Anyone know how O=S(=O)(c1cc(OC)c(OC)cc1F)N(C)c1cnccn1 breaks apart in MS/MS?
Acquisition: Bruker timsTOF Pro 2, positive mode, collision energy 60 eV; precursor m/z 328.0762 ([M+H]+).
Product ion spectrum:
77.0391 23
81.0444 26
83.0286 21
84.0366 38
93.0337 23
95.0296 100
112.0319 30
113.0039 48
113.0398 69
128.0269 32
141.0352 51
143.0512 37
Ion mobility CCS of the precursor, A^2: 168.2
